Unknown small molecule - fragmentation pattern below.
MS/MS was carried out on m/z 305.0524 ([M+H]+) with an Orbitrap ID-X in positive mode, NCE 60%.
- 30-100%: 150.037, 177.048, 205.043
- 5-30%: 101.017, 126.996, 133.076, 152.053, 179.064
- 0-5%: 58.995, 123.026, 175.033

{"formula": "C13H12N4OS2", "smiles": "c12c(C)cc(C)nc1sc(C(=O)Nc1nccs1)c2N"}
